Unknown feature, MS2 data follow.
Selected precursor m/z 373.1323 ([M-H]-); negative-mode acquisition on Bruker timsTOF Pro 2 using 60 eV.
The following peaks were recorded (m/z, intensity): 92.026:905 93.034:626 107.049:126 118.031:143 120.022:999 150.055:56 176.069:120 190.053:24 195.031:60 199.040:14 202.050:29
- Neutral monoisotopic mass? 374.1397
- m/z 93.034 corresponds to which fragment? C6H5O-
- Suggest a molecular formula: C20H23ClN2O3
- Rings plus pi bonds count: 10
- Identify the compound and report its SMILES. COc1ccc(C(=O)NC(C(=O)NCc2ccccc2Cl)C(C)C)cc1
